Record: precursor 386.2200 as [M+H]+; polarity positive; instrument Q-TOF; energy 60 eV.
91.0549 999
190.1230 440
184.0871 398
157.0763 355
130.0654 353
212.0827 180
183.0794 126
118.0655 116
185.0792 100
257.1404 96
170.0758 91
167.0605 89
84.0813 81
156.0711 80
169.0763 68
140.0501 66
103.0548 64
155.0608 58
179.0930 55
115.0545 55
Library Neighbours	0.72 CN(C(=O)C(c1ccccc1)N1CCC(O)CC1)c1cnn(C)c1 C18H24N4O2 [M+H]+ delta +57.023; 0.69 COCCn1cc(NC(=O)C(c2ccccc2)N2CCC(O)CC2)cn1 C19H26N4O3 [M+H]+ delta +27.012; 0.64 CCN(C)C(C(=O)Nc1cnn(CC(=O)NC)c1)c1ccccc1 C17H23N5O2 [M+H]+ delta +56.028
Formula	C20H27N5O3
Fragments	190.1230 C12H16NO+, 184.0871 C11H10N3+, 91.0549 C7H7+
Diagnostic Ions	91.0549 = benzyl/tropylium, 84.0813 = tetrahydropyridinium (piperidine type)
Smiles	CN(C)C(=O)Cn1cc(NC(=O)C(c2ccccc2)N2CCC(O)CC2)cn1
